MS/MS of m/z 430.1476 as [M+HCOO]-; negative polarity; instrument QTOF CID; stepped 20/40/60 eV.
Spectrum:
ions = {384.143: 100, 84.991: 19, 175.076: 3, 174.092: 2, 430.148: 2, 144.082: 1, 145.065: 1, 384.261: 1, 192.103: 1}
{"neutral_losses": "CH2O2 (formic acid from the adduct) to 384.143", "formula": "C19H22F3NO4", "smiles": "O=C(NC1(c2cccc(OC(F)(F)F)c2)CCOCC1)C1CC12CCOC2"}
